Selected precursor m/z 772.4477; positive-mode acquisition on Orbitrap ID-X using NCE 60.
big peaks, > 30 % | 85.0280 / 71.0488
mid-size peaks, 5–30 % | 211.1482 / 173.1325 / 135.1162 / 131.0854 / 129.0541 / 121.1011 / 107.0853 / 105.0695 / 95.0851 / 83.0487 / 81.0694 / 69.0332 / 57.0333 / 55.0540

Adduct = [M+NH4]+
Formula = C39H62O14
Fragments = 85.0280 C4H5O2+; 71.0488 C4H7O+; 57.0333 C3H5O+
Class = Lipids and lipid-like molecules > Steroids and steroid derivatives
Name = 25(R)-3
Smiles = CC1CCC2(OC1)OC1CC3C4CC(=O)C5CC(OC6OC(CO)C(O)C(O)C6OC6OC(C)C(O)C(O)C6O)CCC5(C)C4CCC3(C)C1(O)C2C
